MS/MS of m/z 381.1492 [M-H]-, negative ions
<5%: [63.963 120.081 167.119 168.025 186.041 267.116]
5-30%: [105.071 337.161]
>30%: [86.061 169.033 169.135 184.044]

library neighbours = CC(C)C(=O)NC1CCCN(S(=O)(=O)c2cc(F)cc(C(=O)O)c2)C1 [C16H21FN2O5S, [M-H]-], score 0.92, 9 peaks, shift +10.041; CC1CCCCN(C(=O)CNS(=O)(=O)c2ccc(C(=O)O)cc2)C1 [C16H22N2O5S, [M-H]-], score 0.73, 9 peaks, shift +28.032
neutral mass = 382.1562
candidate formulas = C18H26N2O5S (+0.6 ppm), C14H27F4O5P (+8.5 ppm), C17H18F4N6 (+9.3 ppm); 106 CHNOPSFCl formulas within 10 ppm
formula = C18H26N2O5S
smiles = Cc1ccc(S(=O)(=O)N2CCCC(NC(=O)C(C)C)C2)c(C)c1C(=O)O
instrument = Bruker timsTOF Pro 2
collision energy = 40 eV
ccs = 183.7
